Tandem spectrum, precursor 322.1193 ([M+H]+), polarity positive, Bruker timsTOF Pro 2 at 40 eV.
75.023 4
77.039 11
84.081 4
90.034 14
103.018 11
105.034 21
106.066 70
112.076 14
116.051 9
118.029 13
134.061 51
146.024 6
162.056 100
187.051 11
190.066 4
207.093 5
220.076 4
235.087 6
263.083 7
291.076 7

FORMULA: C18H15N3O3
FRAGMENTS: 162.056 C9H8NO2+; 134.061 C8H8NO+; 106.066 C7H8N+
DIAGNOSTIC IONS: 105.034 = benzoyl; 77.039 = phenyl
RDBE: 13
SMILES: CNC(=O)c1cccc(C(=O)Nc2cc(-c3ccccc3)on2)c1
